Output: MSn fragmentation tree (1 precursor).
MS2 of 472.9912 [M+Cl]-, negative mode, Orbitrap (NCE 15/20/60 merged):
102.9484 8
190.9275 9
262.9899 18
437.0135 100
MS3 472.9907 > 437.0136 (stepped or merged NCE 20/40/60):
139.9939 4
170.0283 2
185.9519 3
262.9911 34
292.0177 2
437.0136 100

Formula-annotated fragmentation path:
C19H16Cl3N2O4S- -(ClH)-> C19H15Cl2N2O4S-
Formula	C19H16Cl2N2O4S
Smiles	CN(Cc1ccco1)S(=O)(=O)c1ccc(C(=O)Nc2cc(Cl)ccc2Cl)cc1
